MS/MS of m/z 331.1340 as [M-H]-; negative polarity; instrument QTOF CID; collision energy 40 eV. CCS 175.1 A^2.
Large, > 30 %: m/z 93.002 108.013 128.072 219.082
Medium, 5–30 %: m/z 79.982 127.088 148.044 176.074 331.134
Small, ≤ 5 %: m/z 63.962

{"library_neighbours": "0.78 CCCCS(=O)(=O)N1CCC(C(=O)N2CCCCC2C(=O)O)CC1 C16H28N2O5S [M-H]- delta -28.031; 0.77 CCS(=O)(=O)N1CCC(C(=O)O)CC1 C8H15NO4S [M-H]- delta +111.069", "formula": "C14H24N2O5S", "fragments": "219.082 C8H15N2O3S-, 128.072 C6H10NO2-, 108.013 C2H6NO2S-", "smiles": "CCS(=O)(=O)N1CCC(C(=O)NC2CCCC2C(=O)O)CC1"}
